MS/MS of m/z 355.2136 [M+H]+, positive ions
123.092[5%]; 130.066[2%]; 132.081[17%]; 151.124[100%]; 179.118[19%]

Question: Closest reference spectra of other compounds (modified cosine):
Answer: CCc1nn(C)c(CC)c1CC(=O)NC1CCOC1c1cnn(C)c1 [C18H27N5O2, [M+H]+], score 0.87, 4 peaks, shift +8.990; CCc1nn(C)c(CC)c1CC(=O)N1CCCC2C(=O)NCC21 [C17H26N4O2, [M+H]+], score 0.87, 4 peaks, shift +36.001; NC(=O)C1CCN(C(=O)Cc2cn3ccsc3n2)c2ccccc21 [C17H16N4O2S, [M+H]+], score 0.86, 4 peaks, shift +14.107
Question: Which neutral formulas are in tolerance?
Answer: C20H26N4O2 (+2.1 ppm), C15H32FN2O4P (-5.8 ppm), C13H31FN6S2 (+7.8 ppm); 39 CHNOPSFCl formulas within 10 ppm
Question: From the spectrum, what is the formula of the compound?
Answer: C20H26N4O2
Question: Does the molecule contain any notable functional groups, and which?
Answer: amide, benzene ring, pyrazole
Question: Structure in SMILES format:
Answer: CCc1nn(C)c(CC)c1CC(=O)N1Cc2ccccc2CC1C(N)=O
Question: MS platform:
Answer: Bruker timsTOF Pro 2
Question: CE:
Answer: 40 eV
Question: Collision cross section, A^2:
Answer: 189.9
